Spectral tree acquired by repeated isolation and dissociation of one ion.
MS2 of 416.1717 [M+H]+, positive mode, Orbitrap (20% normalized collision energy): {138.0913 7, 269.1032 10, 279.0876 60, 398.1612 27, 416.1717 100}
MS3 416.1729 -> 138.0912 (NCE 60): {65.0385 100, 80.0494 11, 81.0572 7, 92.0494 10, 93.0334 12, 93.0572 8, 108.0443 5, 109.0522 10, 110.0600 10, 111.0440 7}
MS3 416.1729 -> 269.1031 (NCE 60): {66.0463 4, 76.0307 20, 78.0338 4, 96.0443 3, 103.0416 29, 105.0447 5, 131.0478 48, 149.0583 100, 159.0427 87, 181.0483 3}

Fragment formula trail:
C23H22N5O3+ -(C15H10N4O2)-> C8H12NO+
C23H22N5O3+ -(C9H9NO)-> C14H13N4O2+
{"formula": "C23H21N5O3", "smiles": "c1cc2nnc(CC(=O)Nc3ccc(OCC)cc3)n2cc1C(=O)Nc1ccccc1", "name": "3-{[(4-ETHOXYPHENYL)CARBAMOYL]METHYL}-N-PHENYL-[1,2,4]TRIAZOLO[4,3-A]PYRIDINE-6-CARBOXAMIDE"}
